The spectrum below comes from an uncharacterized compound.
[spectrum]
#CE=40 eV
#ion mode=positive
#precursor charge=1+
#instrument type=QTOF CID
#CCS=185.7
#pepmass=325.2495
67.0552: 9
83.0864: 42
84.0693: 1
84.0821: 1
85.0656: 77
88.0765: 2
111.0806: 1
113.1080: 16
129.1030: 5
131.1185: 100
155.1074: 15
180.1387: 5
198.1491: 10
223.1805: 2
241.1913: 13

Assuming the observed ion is [M+H]+, M is 325.2495 - 1.0073 = 324.2422 Da.
12 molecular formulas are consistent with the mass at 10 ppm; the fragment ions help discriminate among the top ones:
C11H32N8OS +0.8 ppm, 86%
C18H32N2O3 +2.9 ppm, 100%
C12H33N6O2P +6.1 ppm, 90%
C11H29FN8O2 +7.6 ppm, 86%
C13H30F2N6O -8.3 ppm, 81%
Chosen: C18H32N2O3. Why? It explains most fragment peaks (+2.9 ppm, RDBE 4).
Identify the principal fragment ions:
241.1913 C13H25N2O2+, loss of C5H8O
198.1491 C11H20NO2+, loss of C7H13NO
155.1074 C9H15O2+, loss of C9H18N2O
131.1185 C6H15N2O+, loss of C12H18O2
113.1080 C6H13N2+, loss of C12H20O3
85.0656 C5H9O+, loss of C13H24N2O2
83.0864 C6H11+, loss of C12H22N2O3
With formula C18H32N2O3, the structure that explains the spectrum is O=C(C1CCCCC1)N1CCN(CCOC2CCCCO2)CC1.
